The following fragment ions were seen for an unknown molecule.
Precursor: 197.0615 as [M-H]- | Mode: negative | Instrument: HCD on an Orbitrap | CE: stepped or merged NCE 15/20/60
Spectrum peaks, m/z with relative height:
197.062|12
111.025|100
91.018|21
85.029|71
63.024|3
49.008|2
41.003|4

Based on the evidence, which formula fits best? C10H11FO3
What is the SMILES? CC(C)(Oc1ccc(F)cc1)C(=O)O
Substance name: 2-(4-fluorophenoxy)-2-methylpropanoic acid
